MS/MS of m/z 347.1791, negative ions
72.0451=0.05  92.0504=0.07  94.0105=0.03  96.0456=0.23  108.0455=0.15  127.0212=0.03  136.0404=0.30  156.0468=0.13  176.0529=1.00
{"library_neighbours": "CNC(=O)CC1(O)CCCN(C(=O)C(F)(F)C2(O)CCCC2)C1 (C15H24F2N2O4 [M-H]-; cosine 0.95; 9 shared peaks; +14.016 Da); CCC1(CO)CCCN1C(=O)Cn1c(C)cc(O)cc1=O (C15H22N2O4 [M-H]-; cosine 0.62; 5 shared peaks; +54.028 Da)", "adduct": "[M-H]-", "formula": "C16H26F2N2O4", "smiles": "C(=O)(CC1(O)CCCN(C(=O)C(F)(F)C2(O)CCCCC2)C1)NC", "name": "2-{1-[2,2-difluoro-2-(1-hydroxycyclohexyl)acetyl]-3-hydroxypiperidin-3-yl}-N-methylacetamide", "instrument": "Bruker timsTOF Pro 2", "collision_energy": "40 eV", "ccs": "175.1"}
